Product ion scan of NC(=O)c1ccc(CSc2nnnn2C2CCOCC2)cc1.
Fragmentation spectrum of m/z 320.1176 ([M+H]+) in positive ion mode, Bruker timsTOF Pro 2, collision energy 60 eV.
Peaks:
mz = [68.9786, 77.0388, 78.0331, 79.0550, 85.0648, 90.0409, 90.0466, 92.0609, 94.0717, 106.0632, 106.0669, 107.0497, 121.0117, 134.0603, 134.0637, 135.0411, 135.0480, 149.0065]
intensity = [26, 334, 54, 69, 42, 52, 256, 72, 104, 208, 680, 999, 179, 37, 54, 73, 114, 37]
ann = ["", "C6H5+", "", "C6H7+", "C5H9O+", "", "C7H6+", "C7H8+", "", "C7H8N+", "", "C7H7O+", "C7H5S+", "C8H8NO+", "", "", "", "C8H5OS+"]
Ion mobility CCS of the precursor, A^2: 175.2
